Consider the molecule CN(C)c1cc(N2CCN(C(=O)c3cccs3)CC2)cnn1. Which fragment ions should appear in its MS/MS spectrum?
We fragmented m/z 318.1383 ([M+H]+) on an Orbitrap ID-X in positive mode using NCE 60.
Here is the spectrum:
42.0337, 3; 70.0648, 27; 110.9896, 100; 135.0260, 3; 136.0213, 2; 137.0945, 3; 140.0815, 3; 151.0976, 4; 165.1134, 10; 180.0477, 49; 318.1390, 4
